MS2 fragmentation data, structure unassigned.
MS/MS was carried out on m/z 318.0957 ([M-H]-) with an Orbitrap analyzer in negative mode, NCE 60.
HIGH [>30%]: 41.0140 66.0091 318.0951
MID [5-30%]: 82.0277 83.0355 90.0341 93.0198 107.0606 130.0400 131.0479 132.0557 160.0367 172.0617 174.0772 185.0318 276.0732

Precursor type [M-H]-; M(neutral) = 318.0957 + 1.0073 = 319.1030 Da.
Accurate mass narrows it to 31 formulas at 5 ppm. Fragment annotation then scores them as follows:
C12H13N7O4 +0.2 ppm, 92%
C10H15F2N7OS +0.9 ppm, 92%
C13H14FN7S +4.5 ppm, 92%
C15H12F3N5 -4.7 ppm, 100%
C10H18N5O5P -4.9 ppm, 97%
Fragment-based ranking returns C15H12F3N5; error = -4.7 ppm, RDBE = 11.
Main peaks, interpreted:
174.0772 C8H8N5-, loss of C7H3F3
172.0617 C8H6N5-, loss of C7H5F3
160.0367 C7H5F3N-, loss of C8H6N4
131.0479 C7H5N3-, loss of C8H6F3N2
130.0400 C7H4N3-, loss of C8H7F3N2
Structure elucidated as FC(F)(F)c1cccc(Nc2c3c(nc4ncnn24)CCC3)c1; its formula is C15H12F3N5.
